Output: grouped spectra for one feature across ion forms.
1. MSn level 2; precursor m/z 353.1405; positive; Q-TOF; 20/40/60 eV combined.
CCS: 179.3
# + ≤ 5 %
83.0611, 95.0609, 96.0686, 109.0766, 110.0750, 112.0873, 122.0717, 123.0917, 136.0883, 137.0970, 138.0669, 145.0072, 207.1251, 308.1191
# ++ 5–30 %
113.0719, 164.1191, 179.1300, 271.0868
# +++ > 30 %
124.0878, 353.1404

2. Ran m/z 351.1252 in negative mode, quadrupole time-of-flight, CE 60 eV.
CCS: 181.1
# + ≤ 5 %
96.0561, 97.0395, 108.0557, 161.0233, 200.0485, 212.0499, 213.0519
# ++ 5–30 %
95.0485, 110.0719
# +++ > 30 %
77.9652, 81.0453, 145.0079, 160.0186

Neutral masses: 352.1332 from 353.1405 as [M+H]+; 352.1325 from 351.1252 as [M-H]-.
Q: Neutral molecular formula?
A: C14H20N6O3S
Q: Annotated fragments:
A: from the [M-H]- precursor, 160.0186 C4H6N3O2S-, 145.0079 C4H5N2O2S-, 110.0719 C5H8N3-, 81.0453 C4H5N2-, 77.9652 NO2S-
Q: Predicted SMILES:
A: Cc1cc(N2CCCC(NS(=O)(=O)c3ccnn3C)C2=O)n(C)n1
